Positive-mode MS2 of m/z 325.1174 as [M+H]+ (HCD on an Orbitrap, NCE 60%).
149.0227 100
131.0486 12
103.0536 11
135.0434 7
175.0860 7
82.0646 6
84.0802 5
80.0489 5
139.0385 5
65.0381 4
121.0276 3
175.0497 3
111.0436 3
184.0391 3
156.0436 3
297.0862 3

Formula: C18H16N2O4
Fragments: 175.0860 C10H11N2O+, 175.0497 C9H7N2O2+, 121.0276 C7H5O2+, 84.0802 C5H10N+, 82.0646 C5H8N+, 65.0381 C5H5+
Smiles: N#Cc1c(N2CCCCC2)cc(-c2ccc3c(c2)OCO3)oc1=O
Name: 2-Oxo-4-piperidino-6-(1,3-benzodioxole-5-yl)-2H-pyran-3-carbonitrile
